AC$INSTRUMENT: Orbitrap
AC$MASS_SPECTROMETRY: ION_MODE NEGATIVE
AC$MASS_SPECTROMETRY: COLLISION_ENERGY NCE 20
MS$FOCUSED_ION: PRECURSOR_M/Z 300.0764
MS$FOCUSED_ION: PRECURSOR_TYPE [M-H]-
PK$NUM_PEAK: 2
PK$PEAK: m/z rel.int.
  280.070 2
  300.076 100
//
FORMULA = C13H11F4N3O
GROUPS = aniline nitrogen; benzene ring; pyrimidine
NAME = N-[4-(difluoromethoxy)phenyl]-6-(difluoromethyl)-2-methylpyrimidin-4-amine
SMILES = Cc1nc(Nc2ccc(OC(F)F)cc2)cc(C(F)F)n1
